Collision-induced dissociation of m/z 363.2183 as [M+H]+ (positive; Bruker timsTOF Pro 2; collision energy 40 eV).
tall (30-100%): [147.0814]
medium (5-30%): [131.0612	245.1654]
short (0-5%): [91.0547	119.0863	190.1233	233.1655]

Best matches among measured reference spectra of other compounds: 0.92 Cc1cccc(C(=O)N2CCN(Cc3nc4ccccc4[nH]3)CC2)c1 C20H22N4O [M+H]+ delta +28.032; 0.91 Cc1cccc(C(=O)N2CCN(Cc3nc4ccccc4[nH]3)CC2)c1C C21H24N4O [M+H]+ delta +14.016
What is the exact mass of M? 362.2107
Molecular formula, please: C22H26N4O
Exercise: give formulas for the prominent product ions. 245.1654 C15H21N2O+, 147.0814 C10H11O+, 131.0612 C8H7N2+, 119.0863 C9H11+, 91.0547 C7H7+
What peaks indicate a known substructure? 91.0547 = benzyl/tropylium
Degrees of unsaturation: 12
Inferred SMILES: CC(C)c1ccc(C(=O)N2CCN(Cc3nc4ccccc4[nH]3)CC2)cc1
